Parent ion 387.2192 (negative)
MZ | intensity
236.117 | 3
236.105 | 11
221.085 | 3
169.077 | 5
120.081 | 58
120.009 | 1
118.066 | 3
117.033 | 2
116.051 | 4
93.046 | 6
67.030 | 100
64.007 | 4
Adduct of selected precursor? [M-H]-. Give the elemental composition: C24H28N4O. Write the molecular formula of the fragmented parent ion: C24H27N4O-. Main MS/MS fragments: 169.077 C11H9N2-, 120.081 C8H10N-, 116.051 C8H6N-, 93.046 C5H5N2-, 67.030 C3H3N2-. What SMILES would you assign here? Cc1cc(C)cc(NC(=O)C(c2ccccc2)N2CCC(n3cccn3)CC2)c1. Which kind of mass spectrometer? Bruker timsTOF Pro 2. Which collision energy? 60 eV. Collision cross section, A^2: 207.6.
